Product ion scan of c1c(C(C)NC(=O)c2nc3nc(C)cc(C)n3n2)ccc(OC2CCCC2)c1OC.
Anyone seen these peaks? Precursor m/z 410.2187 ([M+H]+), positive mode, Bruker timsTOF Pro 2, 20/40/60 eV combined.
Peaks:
151.076 (100, C9H11O2+), 91.054 (20, C7H7+), 119.049 (16, C8H7O+), 219.139 (12, C14H19O2+), 192.089 (5, C8H10N5O+), 175.062 (3, C8H7N4O+), 136.052 (3)
